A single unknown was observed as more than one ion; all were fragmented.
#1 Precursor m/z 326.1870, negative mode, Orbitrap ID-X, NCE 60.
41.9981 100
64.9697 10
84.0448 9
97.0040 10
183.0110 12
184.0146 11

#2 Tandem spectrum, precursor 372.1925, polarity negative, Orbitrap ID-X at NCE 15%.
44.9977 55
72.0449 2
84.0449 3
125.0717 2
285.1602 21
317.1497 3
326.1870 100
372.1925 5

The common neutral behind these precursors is 327.1943 from 326.1870 as [M-H]-, 327.1943 from 372.1925 as [M+HCOO]-.
formula: C19H25N3O2
fragments: from the [M-H]- precursor, 84.0448 C4H6NO-, 41.9981 CNO-
smiles: c1ccc2c(c1)CCC(CNC(=O)Nc1c(C)noc1CC)CC2
